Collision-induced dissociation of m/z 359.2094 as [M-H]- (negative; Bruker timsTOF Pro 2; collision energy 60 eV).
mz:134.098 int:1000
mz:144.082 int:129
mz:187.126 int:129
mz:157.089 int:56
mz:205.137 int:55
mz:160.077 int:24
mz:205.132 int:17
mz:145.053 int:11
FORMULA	C19H28N4O3
PRECURSOR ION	C19H27N4O3-
FRAGMENTS	205.137 C12H17N2O-; 187.126 C12H15N2-; 144.082 C10H10N-; 134.098 C9H12N-
SMILES	c1(C)cc(C)cc(C)c1NC(=O)CN(C)C(=O)NC1CCCCNC1=O
